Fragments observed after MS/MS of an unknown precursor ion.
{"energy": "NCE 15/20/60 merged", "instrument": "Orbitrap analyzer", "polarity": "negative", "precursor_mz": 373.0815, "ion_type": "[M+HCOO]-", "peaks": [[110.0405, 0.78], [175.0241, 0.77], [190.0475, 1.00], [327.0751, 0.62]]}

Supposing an [M+HCOO]- ion, M works out to 373.0815 - 44.9982 = 328.0833 Da.
Entry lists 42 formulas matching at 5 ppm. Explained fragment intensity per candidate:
C13H9FN8O2 +0.1 ppm, 100%
C15H12F4N2O2 -0.6 ppm, 100%
C11H20O9S +1.5 ppm, 100%
NOTE: C15H12F4N2O2 and C11H20O9S tie on coverage -> reporting C15H12F4N2O2 (-0.6 ppm, RDBE 9)
Fragments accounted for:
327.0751 C15H11F4N2O2-, loss of formic acid from the adduct (CH2O2)
110.0405 C6H5FN-, loss of C10H8F3NO4
Bond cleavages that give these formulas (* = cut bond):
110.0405 *Nc1ccccc1F
Candidate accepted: COc1ccc(C(F)(F)F)cc1NC(=O)Nc1ccccc1F, C15H12F4N2O2.
